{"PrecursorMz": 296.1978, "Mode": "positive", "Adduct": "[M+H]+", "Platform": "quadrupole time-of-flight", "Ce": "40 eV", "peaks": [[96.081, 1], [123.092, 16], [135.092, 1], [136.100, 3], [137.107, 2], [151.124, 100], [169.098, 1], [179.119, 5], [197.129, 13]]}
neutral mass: 295.1896
candidate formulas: C14H30ClNO3 (-3.0 ppm), C15H25N3O3 (+3.2 ppm), C13H27F2N3S (+3.9 ppm), C13H22FN7 (-5.2 ppm), C9H26N7O2P (+6.7 ppm); 14 CHNOPSFCl formulas within 10 ppm
formula: C15H25N3O3
precursor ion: C15H26N3O3+
smiles: CCCN(CC(=O)O)C(=O)Cc1c(CC)nn(C)c1CC
